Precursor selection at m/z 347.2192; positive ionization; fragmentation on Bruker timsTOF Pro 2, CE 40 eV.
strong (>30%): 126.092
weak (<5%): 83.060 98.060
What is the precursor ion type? [M+H]+
Possible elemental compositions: C17H26N6O2 (+0.6 ppm), C12H29F3N6S (-2.1 ppm), C14H27FN6O3 (-2.7 ppm), C16H31ClN4O2 (-4.7 ppm); 26 CHNOPSFCl formulas within 10 ppm
Composition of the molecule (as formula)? C17H26N6O2
Formula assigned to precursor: C17H27N6O2+
Give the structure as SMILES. CCN1CCOC(CNC(=O)Cc2cc(C)[nH]n2)C1c1nccn1C
